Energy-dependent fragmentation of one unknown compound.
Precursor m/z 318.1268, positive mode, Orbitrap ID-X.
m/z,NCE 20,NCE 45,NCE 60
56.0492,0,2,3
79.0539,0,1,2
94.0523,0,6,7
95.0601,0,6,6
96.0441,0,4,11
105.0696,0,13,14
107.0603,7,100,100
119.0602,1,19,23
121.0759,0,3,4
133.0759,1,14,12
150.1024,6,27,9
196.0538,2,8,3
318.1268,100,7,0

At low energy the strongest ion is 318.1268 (C16H20N3O2S+), but at high energy 107.0603 (C6H7N2+) outgrows it.
Q: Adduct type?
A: [M+H]+
Q: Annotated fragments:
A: 150.1024 C8H12N3+; 133.0759 C8H9N2+; 119.0602 C7H7N2+; 107.0603 C6H7N2+; 105.0696 C8H9+
Q: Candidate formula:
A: C16H19N3O2S
Q: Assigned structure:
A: n1ccccc1N1CC(NS(=O)(=O)CCc2ccccc2)C1
Q: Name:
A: 2-phenyl-N-[1-(pyridin-2-yl)azetidin-3-yl]ethane-1-sulfonamide
